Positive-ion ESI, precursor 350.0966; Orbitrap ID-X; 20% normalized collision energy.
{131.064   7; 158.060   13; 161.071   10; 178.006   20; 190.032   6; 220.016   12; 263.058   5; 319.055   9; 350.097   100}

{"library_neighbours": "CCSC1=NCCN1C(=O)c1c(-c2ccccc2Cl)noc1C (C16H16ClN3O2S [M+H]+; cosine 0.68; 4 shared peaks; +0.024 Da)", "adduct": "[M+H]+", "neutral_mass": "349.0885", "formula": "C19H15N3O2S", "smiles": "Cn1c(SCc2cc(=O)[nH]c3ccccc23)nc2ccccc2c1=O"}
